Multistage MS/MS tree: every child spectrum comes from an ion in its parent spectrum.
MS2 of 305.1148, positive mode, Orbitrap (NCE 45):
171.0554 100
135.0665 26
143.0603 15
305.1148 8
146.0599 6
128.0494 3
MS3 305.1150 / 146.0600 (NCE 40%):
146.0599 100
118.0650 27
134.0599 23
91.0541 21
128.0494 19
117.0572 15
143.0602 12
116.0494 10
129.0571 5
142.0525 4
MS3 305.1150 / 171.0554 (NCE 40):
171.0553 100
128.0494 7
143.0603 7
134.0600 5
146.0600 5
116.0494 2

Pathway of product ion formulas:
C16H13N6O+, minus C6H6N4 gives C10H7N2O+
1. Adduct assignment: [M+H]+
2. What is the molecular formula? C16H12N6O
3. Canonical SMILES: Cc1nnc2ccc(C(=O)Nc3cccc4ncccc34)nn12
